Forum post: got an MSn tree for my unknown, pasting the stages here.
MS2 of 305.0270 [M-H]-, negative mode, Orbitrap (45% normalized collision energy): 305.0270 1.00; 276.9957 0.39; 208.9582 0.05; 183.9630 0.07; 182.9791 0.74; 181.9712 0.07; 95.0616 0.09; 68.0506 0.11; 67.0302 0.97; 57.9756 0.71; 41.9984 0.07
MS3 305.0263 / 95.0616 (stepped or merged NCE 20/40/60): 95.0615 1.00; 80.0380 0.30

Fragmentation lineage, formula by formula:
C13H10ClN4OS-, minus C8H3ClN2OS gives C5H7N2-
Q: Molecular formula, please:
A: C13H11ClN4OS
Q: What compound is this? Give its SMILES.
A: CCn1nccc1C(=O)Nc1nc2c(Cl)cccc2s1
